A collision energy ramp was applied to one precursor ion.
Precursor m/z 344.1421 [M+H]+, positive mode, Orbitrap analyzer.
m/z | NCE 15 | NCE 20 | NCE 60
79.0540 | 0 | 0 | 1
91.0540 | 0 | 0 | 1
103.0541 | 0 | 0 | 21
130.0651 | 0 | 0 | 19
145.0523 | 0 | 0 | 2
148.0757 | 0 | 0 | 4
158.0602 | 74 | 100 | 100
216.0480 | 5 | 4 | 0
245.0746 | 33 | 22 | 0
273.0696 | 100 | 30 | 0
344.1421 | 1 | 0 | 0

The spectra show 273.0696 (C14H13N2O2S+) as the strongest signal at low energy, with 158.0602 (C10H8NO+) taking its place at high energy.
{"fragments": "273.0696 C14H13N2O2S+; 245.0746 C13H13N2OS+; 158.0602 C10H8NO+; 130.0651 C9H8N+", "formula": "C18H21N3O2S", "smiles": "C1CC1CNC(=O)C1CSCN1C(=O)c1cc2cccc(C)c2[nH]1"}
